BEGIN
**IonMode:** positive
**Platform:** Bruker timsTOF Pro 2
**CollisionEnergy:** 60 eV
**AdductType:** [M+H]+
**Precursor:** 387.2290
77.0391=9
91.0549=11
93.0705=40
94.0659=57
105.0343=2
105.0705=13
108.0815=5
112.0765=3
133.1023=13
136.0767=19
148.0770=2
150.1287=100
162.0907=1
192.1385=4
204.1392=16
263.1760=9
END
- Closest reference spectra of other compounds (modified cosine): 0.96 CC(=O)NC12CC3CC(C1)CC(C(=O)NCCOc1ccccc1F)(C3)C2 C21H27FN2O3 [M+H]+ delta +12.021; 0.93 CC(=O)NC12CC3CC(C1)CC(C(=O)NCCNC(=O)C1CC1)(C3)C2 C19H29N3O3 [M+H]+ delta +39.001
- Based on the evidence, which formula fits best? C22H30N2O4
- Looking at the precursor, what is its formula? C22H31N2O4+
- Which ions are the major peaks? 263.1760 C15H23N2O2+, 204.1392 C13H18NO+, 150.1287 C10H16N+, 136.0767 C8H10NO+, 133.1023 C10H13+, 105.0705 C8H9+, 93.0705 C7H9+, 91.0549 C7H7+
- Structure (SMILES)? COc1ccc(OCCNC(=O)C23CC4CC(CC(NC(C)=O)(C4)C2)C3)cc1
